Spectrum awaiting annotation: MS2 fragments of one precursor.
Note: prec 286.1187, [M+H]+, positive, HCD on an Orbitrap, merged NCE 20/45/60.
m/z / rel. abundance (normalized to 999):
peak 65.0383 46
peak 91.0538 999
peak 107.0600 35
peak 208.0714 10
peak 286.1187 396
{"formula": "C15H15N3O3", "smiles": "O=C(O)CCN(Cc1ccccc1)C(=O)c1ccnnc1"}
